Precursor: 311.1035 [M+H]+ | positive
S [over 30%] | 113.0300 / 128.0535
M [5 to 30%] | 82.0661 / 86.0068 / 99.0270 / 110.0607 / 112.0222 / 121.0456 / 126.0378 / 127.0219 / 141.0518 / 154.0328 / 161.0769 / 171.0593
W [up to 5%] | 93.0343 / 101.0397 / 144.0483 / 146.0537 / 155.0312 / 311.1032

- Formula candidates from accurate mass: C15H16F2N2OS (+3.5 ppm), C15H19FN2S2 (-3.7 ppm), C9H16ClF5N4 (-6.9 ppm), C9H19Cl2F3N4 (+7.5 ppm); 58 CHNOPSFCl formulas within 10 ppm
- Formula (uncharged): C15H16F2N2OS
- What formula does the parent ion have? C15H17F2N2OS+
- SMILES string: CC(C)c1ncsc1C(=O)NC(CF)c1ccc(F)cc1
- Instrument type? Bruker timsTOF Pro 2
- CE: 40 eV
- CCS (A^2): 174.1
